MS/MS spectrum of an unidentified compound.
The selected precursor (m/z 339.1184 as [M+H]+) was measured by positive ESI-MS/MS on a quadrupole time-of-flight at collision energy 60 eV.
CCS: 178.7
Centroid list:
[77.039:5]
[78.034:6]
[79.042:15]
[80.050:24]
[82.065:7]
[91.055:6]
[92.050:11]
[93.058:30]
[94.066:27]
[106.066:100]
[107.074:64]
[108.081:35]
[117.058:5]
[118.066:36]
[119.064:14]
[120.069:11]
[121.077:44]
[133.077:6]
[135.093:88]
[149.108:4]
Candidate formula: C16H19FN2O3S. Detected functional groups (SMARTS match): methoxy; sulfonamide; benzene ring; pyridine; aryl fluoride. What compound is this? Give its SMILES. CCN(C(C)c1cccnc1)S(=O)(=O)c1ccc(F)c(OC)c1.
